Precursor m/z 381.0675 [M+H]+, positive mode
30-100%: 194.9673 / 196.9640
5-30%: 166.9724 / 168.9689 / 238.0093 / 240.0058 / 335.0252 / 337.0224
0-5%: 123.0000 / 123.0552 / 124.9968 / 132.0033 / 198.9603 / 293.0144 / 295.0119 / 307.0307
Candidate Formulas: C15H11ClF2N6O2 (+0.6 ppm), C17H17ClN2O4S (+1.2 ppm), C9H22Cl2N6O2S2 (-5.4 ppm), C16H14F2N4OS2 (+6.6 ppm); 190 CHNOPSFCl formulas within 10 ppm
Formula: C17H17ClN2O4S
Fragments: 335.0252 C15H12ClN2O3S+; 293.0144 C13H10ClN2O2S+; 238.0093 C11H9ClNOS+; 194.9673 C9H4ClOS+; 166.9724 C8H4ClS+
Neutral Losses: C2H6O (ethanol) to 335.0252
Smiles: CCOC(=O)CC1C(=O)NCCN1C(=O)c1sc2ccccc2c1Cl
Instrument: Bruker timsTOF Pro 2
Collision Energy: 20/40/60 eV combined
Ccs: 186.6
